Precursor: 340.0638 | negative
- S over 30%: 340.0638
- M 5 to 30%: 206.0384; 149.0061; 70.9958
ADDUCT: [M-H]-
NEUTRAL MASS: 341.0722
CANDIDATE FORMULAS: C7H15ClF3N5O5 (-0.9 ppm), C13H22Cl2NO3P (-1.1 ppm), C9H19Cl2F2N3O4 (-2.9 ppm), C18H15NO4S (-3.2 ppm), C16H14F3NO2S (+3.9 ppm); 46 CHNOPSFCl formulas within 5 ppm
FORMULA: C18H15NO4S
SMILES: COC(=O)c1ccc(C(=O)NCc2cc(-c3ccoc3)cs2)cc1
NAME: methyl 4-({[4-(furan-3-yl)thiophen-2-yl]methyl}carbamoyl)benzoate
INSTRUMENT: Orbitrap ID-X
COLLISION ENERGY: 20% (normalized)
